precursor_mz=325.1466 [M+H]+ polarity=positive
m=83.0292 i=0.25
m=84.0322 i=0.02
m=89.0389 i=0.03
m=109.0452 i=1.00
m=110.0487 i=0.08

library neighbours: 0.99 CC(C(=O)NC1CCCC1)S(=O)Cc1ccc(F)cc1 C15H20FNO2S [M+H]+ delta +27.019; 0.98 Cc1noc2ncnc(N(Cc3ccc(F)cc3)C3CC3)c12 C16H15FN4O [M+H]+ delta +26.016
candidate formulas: C20H21ClN2 (0.0 ppm), C18H17FN4O (+2.1 ppm), C15H23F3O2S (+6.9 ppm); 44 CHNOPSFCl formulas within 10 ppm
formula: C18H17FN4O
fragments: 109.0452 C7H6F+
smiles: c1(CNc2ccc(-c3nc(CC)cc(=O)[nH]3)cn2)ccc(F)cc1
instrument: Bruker timsTOF Pro 2
collision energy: 60 eV
ccs: 181.5
